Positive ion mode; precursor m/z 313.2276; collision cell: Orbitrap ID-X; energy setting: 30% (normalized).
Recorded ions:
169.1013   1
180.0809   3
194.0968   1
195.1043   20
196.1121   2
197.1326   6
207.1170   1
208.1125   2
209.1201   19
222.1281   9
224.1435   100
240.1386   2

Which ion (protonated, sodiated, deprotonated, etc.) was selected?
[M+H]+
Which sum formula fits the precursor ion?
C20H29N2O+
What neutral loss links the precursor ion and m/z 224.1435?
C4H11NO
Which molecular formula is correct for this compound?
C20H28N2O
Identify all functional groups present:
tertiary amine, benzene ring, pyridine
SMILES:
CCc1cccc(CC)c1C(OCCN(C)C)c1ccncc1
